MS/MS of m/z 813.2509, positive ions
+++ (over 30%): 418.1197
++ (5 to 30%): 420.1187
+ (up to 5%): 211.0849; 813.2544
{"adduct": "[2M+Na]+", "formula": "C21H21N3O3S", "rdbe": "13", "groups": "lactam, sulfonamide, benzene ring, pyridine", "smiles": "CCN(C1CCN(c2ccccc2)C1=O)S(=O)(=O)c1cccc2cnccc12", "name": "N-ethyl-N-(2-oxo-1-phenylpyrrolidin-3-yl)isoquinoline-5-sulfonamide", "instrument": "Bruker timsTOF Pro 2", "collision_energy": "20/40/60 eV combined", "ccs": "278.0"}
